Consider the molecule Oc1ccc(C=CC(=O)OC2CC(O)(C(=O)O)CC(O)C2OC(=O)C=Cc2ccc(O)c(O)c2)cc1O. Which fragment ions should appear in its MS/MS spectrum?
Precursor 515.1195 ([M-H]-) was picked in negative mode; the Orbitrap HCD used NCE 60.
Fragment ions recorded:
LARGE [over 30%]: [135.0454 [C8H7O2-], 161.0246 [C9H5O3-], 173.0457 [C7H9O5-], 179.0350 [C9H7O4-], 191.0561 [C7H11O6-]]
MEDIUM [5 to 30%]: [93.0347 [C6H5O-], 111.0453 [C6H7O2-], 133.0297 [C8H5O2-], 137.0247 [C7H5O3-], 155.0352 [C7H7O4-]]
SMALL [up to 5%]: [67.0190 [C4H3O-], 134.0375 [C8H6O2-]]
